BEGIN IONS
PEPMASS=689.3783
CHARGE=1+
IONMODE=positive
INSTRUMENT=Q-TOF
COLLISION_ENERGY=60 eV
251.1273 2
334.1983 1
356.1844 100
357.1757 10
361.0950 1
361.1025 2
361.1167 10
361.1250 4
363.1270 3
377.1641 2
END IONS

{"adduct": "[2M+Na]+", "formula": "C19H27NO4", "groups": "amide, methoxy, benzene ring, morpholine", "smiles": "COc1ccc(CC(=O)N2CC(C)(C)OC3CCCC32)cc1OC"}
